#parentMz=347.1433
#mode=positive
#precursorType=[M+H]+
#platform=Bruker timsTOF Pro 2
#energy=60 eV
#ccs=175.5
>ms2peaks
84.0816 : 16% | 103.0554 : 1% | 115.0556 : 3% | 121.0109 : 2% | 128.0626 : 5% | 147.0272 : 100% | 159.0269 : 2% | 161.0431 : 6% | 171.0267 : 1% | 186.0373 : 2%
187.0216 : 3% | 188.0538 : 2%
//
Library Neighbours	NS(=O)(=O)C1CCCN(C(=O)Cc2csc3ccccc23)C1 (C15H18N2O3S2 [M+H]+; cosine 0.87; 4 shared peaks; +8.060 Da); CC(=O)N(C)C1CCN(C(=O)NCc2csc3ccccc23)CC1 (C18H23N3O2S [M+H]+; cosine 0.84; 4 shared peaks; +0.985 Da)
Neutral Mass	346.1351
Formula	C18H22N2O3S
Precursor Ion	C18H23N2O3S+
Diagnostic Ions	84.0816 = tetrahydropyridinium (piperidine type)
Rdbe	9
Groups	carboxylic acid, amide, tertiary amine, benzene ring, piperidine, thiophene
Smiles	CN(CC(=O)O)C1CCN(C(=O)Cc2csc3ccccc23)CC1
